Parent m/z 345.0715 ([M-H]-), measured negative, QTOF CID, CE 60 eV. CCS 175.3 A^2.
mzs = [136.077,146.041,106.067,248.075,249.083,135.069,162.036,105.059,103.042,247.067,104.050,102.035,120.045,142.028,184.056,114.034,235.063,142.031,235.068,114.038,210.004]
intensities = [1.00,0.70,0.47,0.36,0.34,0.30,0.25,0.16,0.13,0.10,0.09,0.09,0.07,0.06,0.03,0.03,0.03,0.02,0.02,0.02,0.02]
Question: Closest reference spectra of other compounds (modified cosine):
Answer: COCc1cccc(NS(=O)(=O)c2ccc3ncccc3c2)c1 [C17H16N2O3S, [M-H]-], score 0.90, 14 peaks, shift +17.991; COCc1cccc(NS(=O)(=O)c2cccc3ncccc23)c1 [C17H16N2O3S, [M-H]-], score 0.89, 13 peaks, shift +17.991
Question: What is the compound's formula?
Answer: C17H15FN2O3S
Question: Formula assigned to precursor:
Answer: C17H14FN2O3S-
Question: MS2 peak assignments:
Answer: 146.041 C9H5FN-, 136.077 C8H10NO-, 135.069 C8H9NO-, 120.045 C7H6NO-, 106.067 C7H8N-, 105.059 C7H7N-, 104.050 C7H6N-, 102.035 C7H4N-
Question: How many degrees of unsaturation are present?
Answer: 11
Question: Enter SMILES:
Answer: c1(COC)cccc(NS(=O)(=O)c2ccc(F)c3ncccc23)c1
